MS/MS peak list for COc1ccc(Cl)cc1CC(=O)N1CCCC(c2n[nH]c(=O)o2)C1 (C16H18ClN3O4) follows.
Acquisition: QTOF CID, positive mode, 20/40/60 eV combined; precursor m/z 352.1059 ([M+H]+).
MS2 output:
352.107[68] <C16H19ClN3O4+>;170.093[100] <C7H12N3O2+>;155.026[81] <C8H8ClO+>;
141.067[7] <C6H9N2O2+>;127.032[8] <C7H8Cl+>;126.103[13] <C6H12N3+>;
125.016[69] <C7H6Cl+>;112.076[3] <C6H10NO+>;99.000[4] <C5H4Cl+>;
91.055[5] <C7H7+>;89.039[7] <C7H5+>;84.081[5] <C5H10N+>
